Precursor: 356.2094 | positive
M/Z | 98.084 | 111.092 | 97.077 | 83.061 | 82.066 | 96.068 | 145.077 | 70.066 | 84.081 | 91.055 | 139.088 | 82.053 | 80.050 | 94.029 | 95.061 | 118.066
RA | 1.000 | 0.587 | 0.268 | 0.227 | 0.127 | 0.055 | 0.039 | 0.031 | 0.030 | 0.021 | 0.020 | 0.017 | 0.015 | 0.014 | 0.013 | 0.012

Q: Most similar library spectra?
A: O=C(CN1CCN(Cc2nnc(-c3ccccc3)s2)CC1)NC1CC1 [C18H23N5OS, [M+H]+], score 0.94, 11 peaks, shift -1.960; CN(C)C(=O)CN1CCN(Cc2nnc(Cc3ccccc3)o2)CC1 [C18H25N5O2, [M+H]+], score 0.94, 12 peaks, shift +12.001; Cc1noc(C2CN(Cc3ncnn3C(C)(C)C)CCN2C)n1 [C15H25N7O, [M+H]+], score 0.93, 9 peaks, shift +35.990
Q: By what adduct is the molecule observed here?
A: [M+H]+
Q: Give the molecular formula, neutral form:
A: C19H25N5O2
Q: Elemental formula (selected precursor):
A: C19H26N5O2+
Q: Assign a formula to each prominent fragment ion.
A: 145.077 C9H9N2+; 111.092 C6H11N2+; 98.084 C5H10N2+; 97.077 C5H9N2+; 96.068 C5H8N2+; 83.061 C4H7N2+; 82.066 C5H8N+; 70.066 C4H8N+
Q: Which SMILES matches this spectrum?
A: Cc1ccc(-c2noc(CN3CCN(CC(=O)NC4CC4)CC3)n2)cc1
Q: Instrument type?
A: Bruker timsTOF Pro 2
Q: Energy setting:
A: 60 eV
Q: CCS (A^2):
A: 196.3
